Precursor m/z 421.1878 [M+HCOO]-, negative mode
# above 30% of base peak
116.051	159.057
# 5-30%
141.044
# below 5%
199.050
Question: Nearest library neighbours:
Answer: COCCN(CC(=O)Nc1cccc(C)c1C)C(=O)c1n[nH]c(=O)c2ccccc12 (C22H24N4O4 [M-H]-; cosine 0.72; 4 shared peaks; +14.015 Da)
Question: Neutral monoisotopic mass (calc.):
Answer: 376.1899
Question: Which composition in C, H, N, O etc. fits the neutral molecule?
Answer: C22H24N4O2
Question: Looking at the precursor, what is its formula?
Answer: C23H25N4O4-
Question: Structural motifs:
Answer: amide, benzene ring, pyridine, indole
Question: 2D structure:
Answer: c1cccc2c1c(C(N)=O)cn2CC(=O)N1CCCCCC1c1ccncc1
Question: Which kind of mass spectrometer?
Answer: Bruker timsTOF Pro 2
Question: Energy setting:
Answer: 60 eV
Question: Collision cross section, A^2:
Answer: 188.6
